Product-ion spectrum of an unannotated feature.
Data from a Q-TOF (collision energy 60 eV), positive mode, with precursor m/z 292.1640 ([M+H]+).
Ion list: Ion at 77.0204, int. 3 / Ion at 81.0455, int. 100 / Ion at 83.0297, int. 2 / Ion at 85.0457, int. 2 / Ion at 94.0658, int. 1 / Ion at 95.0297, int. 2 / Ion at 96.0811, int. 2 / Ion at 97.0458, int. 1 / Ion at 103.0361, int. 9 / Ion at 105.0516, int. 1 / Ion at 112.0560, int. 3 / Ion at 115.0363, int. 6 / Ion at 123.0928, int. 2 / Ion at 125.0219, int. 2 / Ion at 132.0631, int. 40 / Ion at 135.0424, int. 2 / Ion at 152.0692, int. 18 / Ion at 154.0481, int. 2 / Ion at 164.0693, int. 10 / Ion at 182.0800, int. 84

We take [M+H]+, so the intact neutral weighs 292.1640 - 1.0073 = 291.1567 Da.
15 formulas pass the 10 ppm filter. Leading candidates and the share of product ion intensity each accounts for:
C13H20F3N3O +3.0 ppm, 98%
C11H17N9O +3.8 ppm, 75%
C13H23F2N3S -4.6 ppm, 59%
C16H19F2N3 +6.9 ppm, 59%
C10H21N5O5 +8.4 ppm, 45%
Peak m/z 77.0204 is consistent with C3H3F2+, a subformula of C13H20F3N3O but not of C11H17N9O.
Assigned: C13H20F3N3O; ppm error +3.0; rings + double bonds 4.
Working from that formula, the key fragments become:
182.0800 C7H11F3NO+, loss of C6H10N2
164.0693 C7H9F3N+, loss of C6H12N2O
152.0692 C6H9F3N+, loss of C7H12N2O
132.0631 C6H8F2N+, loss of C7H13FN2O
115.0363 C3H6F3O+, loss of C10H15N3
103.0361 C5H5F2+, loss of C8H16FN3O
Suggested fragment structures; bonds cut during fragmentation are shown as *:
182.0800 *CN1CCC(O)(C(F)(F)F)CC1
164.0693 *CN1CCC(*)(C(F)(F)F)CC1
152.0692 *N1CCC(*)(C(F)(F)F)CC1
Identified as CC(C)n1ccnc1CN1CCC(O)(C(F)(F)F)CC1 (molecular formula C13H20F3N3O).
